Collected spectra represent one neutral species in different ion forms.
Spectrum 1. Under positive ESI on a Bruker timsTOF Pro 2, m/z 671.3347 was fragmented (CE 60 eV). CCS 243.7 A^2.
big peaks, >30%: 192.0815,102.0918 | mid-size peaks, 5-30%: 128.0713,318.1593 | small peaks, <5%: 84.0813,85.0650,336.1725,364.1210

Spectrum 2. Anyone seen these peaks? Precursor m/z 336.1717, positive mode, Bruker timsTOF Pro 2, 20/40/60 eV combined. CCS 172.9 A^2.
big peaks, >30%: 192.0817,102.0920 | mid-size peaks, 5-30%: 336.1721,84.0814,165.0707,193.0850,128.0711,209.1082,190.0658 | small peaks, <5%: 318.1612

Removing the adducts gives 335.1637 from 671.3347 as [2M+H]+, 335.1644 from 336.1717 as [M+H]+.
{"formula": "C20H21N3O2", "fragments": "from the [2M+H]+ precursor, 318.1593 C20H20N3O+, 192.0815 C14H10N+, 128.0713 C6H10NO2+, 102.0918 C5H12NO+, 84.0813 C5H10N+", "smiles": "N#Cc1ccccc1-c1ccc(CNC(=O)N2CCCC2CO)cc1"}
